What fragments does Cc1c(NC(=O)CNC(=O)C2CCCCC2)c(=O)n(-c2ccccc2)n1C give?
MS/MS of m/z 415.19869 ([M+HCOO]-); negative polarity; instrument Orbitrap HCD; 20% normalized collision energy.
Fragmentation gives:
[44.99765,2]
[123.05566,7]
[202.09773,3] (C11H12N3O-)
[229.08464,5]
[230.09238,9] (C12H12N3O2-)
[242.09245,26] (C13H12N3O2-)
[250.15482,3]
[276.13422,3] (C14H18N3O3-)
[354.16876,3]
[369.19199,100] (C20H25N4O3-)
